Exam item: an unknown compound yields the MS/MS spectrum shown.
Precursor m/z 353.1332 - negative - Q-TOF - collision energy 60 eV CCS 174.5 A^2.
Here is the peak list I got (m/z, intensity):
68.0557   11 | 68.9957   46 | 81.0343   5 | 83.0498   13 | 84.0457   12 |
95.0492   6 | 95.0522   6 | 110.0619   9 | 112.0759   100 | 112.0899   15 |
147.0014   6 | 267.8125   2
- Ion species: [M+HCOO]-
- Chemical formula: C13H19F3N2O3
- Substance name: 4-hydroxy-N-[(1R,5S,6R)-3-oxabicyclo[3.1.0]hexan-6-yl]-4-(trifluoromethyl)azepane-1-carboxamide
- What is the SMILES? O=C(NC1C2COCC21)N1CCCC(O)(C(F)(F)F)CC1
